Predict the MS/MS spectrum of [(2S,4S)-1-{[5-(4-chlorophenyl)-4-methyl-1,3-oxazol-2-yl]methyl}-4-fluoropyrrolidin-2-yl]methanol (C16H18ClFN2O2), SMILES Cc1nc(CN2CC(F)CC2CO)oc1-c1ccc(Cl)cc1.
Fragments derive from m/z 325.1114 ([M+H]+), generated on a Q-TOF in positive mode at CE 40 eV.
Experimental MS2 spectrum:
strong (>30%): 137.016
medium (5-30%): 132.082 [C6H11FNO+] 102.046
weak (<5%): 206.037 [C11H9ClNO+] 101.039
Ion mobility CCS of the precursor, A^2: 178.1
